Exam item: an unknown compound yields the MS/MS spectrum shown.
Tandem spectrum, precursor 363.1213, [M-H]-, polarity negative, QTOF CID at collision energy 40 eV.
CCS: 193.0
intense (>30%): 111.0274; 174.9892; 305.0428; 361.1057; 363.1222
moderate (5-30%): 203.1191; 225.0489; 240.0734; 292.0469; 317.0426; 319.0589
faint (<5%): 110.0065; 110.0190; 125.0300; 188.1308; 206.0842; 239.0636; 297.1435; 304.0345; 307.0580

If [M-H]- is correct, the neutral compound is 363.1213 + 1.0073 = 364.1286 Da.
Within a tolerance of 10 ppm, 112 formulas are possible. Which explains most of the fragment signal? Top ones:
C16H18F2N6S +1.1 ppm, 93%
C12H23F3N2O5S +1.6 ppm, 89%
C18H24N2O2S2 +1.8 ppm, 96%
Formula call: C18H24N2O2S2 | +1.8 ppm | RDBE 8
With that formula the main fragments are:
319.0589 C15H15N2O2S2-, loss of C3H8
305.0428 C14H13N2O2S2-, loss of C4H10
292.0469 C14H14NO2S2-, loss of C4H9N
188.1308 C12H16N2-, loss of C6H7O2S2
174.9892 C6H7O2S2-, loss of C12H16N2
125.0300 C6H7NS-, loss of C12H16NO2S
111.0274 C6H7S-, loss of C12H16N2O2S
Substructures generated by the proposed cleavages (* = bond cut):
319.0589 *CN1Cc2cccc(NS(=O)(=O)c3ccc(CC)s3)c2C1
305.0428 *N1Cc2cccc(NS(=O)(=O)c3ccc(CC)s3)c2C1
292.0469 *Cc1cccc(NS(=O)(=O)c2ccc(CC)s2)c1C*
188.1308 *Nc1cccc2c1CN(CCCC)C2
These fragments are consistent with N-(2-butyl-2,3-dihydro-1H-isoindol-4-yl)-5-ethylthiophene-2-sulfonamide, C18H24N2O2S2 (CCCCN1Cc2cccc(NS(=O)(=O)c3ccc(CC)s3)c2C1).
